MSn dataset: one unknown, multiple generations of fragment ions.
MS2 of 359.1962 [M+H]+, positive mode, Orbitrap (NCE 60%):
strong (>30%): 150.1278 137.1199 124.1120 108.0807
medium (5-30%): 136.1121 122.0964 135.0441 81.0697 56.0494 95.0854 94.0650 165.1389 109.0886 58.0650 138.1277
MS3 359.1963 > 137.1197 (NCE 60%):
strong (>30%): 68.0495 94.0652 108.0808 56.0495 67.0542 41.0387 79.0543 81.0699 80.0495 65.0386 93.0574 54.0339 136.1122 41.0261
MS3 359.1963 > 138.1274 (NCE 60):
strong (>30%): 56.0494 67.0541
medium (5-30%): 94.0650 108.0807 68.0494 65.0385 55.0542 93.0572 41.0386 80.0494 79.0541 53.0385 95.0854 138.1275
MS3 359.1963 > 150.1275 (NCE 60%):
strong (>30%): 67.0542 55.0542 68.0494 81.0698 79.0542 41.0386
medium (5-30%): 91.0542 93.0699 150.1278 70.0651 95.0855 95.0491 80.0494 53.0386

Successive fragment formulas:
C20H27N2O4+ -(C11H12NO4)-> C9H15N+
C20H27N2O4+ -(C11H11NO4)-> C9H16N+
C20H27N2O4+ -(C10H11NO4)-> C10H16N+
{"formula": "C20H26N2O4", "smiles": "C1C(N2CC3CCCC3C2)CN1C(=O)C(C)Oc1ccc2c(c1)OCO2"}
